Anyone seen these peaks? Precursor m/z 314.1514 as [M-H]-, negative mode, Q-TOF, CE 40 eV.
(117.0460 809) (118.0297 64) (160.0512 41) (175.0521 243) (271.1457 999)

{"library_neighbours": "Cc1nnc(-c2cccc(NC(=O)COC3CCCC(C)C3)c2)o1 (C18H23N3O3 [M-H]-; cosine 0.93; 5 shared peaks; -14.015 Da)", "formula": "C17H21N3O3", "fragments": "160.0512 C8H6N3O-; 118.0297 C7H4NO-; 117.0460 C7H5N2-", "smiles": "O=C(COC1CCCC(C)C1)Nc1cccc(-c2nnco2)c1"}
